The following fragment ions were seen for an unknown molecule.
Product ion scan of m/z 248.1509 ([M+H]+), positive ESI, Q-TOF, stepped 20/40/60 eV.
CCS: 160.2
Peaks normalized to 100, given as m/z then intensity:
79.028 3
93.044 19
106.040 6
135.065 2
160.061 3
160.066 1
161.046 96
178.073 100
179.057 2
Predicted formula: C12H17N5O. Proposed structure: CCC(C)(C)NC(=O)c1nc2nccc(C)n2n1.
